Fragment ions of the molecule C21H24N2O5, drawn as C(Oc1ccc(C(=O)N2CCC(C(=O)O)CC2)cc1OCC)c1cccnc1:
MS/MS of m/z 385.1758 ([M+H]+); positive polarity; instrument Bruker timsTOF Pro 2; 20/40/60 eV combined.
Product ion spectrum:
256.0974 ... 1.00; 92.0497 ... 0.65; 93.0573 ... 0.47; 385.1769 ... 0.25; 163.0393 ... 0.07; 200.0705 ... 0.06; 149.0235 ... 0.05; 172.0760 ... 0.03; 65.0388 ... 0.03
Collision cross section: 190.4
